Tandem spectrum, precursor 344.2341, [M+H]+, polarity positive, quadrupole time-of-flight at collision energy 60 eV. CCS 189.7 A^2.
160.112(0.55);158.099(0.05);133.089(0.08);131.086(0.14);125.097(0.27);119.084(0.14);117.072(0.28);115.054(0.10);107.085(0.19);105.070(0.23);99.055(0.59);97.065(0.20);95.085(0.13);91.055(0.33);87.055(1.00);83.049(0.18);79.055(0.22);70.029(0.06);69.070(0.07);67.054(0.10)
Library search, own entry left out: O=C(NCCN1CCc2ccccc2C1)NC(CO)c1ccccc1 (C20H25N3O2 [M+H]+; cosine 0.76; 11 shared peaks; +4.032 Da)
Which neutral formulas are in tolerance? C15H32F3N3S (-0.2 ppm), C17H30FN3O3 (-0.9 ppm), C20H29N3O2 (+2.5 ppm), C10H27F2N9O2 (+3.6 ppm); 20 CHNOPSFCl formulas within 10 ppm
Give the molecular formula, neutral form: C20H29N3O2
Annotated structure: CC1(C)C(NC(=O)NCCN2CCc3ccccc3C2)C2CCOC21
Identified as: 3-{7,7-dimethyl-2-oxabicyclo[3.2.0]heptan-6-yl}-1-[2-(1,2,3,4-tetrahydroisoquinolin-2-yl)ethyl]urea
